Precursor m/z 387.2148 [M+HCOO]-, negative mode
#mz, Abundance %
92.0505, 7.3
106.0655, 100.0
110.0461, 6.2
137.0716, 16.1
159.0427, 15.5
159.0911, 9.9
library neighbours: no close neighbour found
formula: C18H26N6O
groups: amide; aniline nitrogen; benzene ring; piperazine
name: 2-(5-tert-butyl-1H-1,2,3,4-tetrazol-1-yl)-1-(4-phenylpiperazin-1-yl)propan-1-one
smiles: CC(C(=O)N1CCN(c2ccccc2)CC1)n1nnnc1C(C)(C)C
instrument: Bruker timsTOF Pro 2
collision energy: 60 eV
ccs: 195.9
